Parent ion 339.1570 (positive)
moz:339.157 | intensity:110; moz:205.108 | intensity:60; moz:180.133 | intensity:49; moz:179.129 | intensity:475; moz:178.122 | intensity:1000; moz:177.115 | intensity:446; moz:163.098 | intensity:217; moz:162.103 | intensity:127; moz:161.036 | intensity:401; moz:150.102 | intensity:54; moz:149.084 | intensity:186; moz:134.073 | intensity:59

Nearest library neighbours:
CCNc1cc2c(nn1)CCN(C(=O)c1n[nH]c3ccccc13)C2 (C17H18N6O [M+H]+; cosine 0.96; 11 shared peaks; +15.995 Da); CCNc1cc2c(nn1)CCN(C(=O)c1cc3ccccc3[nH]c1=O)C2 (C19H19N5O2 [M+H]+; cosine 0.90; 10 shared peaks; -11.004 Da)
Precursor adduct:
[M+H]+
Write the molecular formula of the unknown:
C17H18N6O2
Putative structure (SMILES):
C(=O)(c1cc(-c2ccco2)[nH]n1)N1CCc2nnc(NCC)cc2C1
Instrument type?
Bruker timsTOF Pro 2
CE:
40 eV
Collision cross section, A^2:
189.1
